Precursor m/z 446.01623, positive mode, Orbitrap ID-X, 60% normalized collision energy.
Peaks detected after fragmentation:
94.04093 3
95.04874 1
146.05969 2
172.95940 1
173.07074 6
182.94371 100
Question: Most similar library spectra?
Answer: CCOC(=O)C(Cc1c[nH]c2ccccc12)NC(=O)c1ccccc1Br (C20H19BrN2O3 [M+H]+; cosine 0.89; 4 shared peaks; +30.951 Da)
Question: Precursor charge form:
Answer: [M+H]+
Question: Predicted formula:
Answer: C19H16BrN3O3S
Question: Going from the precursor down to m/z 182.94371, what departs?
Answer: C12H13N3O2S
Question: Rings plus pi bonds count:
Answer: 13
Question: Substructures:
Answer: amide, sulfone, benzene ring, aryl bromide
Question: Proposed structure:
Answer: CCS(=O)(=O)c1ccc(-c2ccc(NC(=O)c3ccccc3Br)cc2)nn1
